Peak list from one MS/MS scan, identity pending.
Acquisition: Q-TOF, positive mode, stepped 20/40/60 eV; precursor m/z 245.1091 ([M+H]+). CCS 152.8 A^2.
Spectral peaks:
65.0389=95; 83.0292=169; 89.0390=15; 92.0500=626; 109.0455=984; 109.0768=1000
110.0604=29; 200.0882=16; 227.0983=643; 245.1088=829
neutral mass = 244.1012
precursor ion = C14H14FN2O+
fragments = 227.0983 C14H12FN2+; 109.0455 C7H6F+; 92.0500 C6H6N+
formula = C14H13FN2O
rdbe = 9
groups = amide, benzene ring, pyridine, aryl fluoride
smiles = Cc1ccc(NC(=O)Cc2ccccc2F)nc1
name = 2-(2-fluorophenyl)-N-(5-methylpyridin-2-yl)acetamide
